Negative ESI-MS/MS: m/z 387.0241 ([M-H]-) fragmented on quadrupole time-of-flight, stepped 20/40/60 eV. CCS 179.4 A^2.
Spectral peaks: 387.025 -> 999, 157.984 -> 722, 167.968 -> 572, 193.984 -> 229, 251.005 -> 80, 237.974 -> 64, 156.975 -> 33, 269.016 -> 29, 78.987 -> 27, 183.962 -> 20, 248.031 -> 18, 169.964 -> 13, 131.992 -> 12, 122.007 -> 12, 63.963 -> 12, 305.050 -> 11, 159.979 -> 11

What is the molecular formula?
C15H17ClN2O4S2
Report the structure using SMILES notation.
CN(C(=O)CC1Sc2ccc(Cl)cc2NC1=O)C1CCS(=O)(=O)C1
